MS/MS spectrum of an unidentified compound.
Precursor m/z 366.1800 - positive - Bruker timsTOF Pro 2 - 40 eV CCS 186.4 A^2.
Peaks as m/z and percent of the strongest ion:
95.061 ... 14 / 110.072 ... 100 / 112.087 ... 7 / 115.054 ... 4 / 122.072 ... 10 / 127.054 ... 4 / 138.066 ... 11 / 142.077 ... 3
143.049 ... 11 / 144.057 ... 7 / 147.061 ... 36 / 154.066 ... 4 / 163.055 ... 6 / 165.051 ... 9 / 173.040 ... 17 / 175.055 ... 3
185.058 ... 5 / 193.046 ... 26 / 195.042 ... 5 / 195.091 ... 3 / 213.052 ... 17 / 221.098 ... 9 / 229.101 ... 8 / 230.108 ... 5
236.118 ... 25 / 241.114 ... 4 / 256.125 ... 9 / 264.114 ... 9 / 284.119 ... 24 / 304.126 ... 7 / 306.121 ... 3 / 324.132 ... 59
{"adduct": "[M+H]+", "neutral_mass": "365.1715", "precursor_ion": "C19H23F3N3O+", "fragments": "324.132 C16H17F3N3O+; 284.119 C16H15FN3O+; 236.118 C15H14N3+; 213.052 C11H8F3O+; 193.046 C11H7F2O+; 173.040 C11H6FO+; 147.061 C10H8F+; 110.072 C5H8N3+", "neutral_losses": "C3H6 (propene) to 324.132", "formula": "C19H22F3N3O", "rdbe": "9", "groups": "amide, benzene ring, pyrazole, trifluoromethyl", "name": "N-[3,5-dimethyl-1-(propan-2-yl)-1H-pyrazol-4-yl]-2-[2-(trifluoromethyl)phenyl]cyclopropane-1-carboxamide", "smiles": "Cc1nn(C(C)C)c(C)c1NC(=O)C1CC1c1ccccc1C(F)(F)F"}
